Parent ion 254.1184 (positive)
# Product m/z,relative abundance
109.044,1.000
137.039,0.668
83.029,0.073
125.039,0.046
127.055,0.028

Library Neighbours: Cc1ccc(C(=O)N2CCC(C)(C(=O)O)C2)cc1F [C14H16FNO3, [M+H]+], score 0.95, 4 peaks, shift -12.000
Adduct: [M+H]+
Formula: C13H16FNO3
Fragments: 137.039 C8H6FO+; 125.039 C7H6FO+; 109.044 C7H6F+
Diagnostic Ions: 109.044 = fluorobenzyl
Smiles: Cc1cc(F)ccc1C(=O)NCC(C)(C)C(=O)O
Instrument: Orbitrap ID-X
Collision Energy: NCE 60%
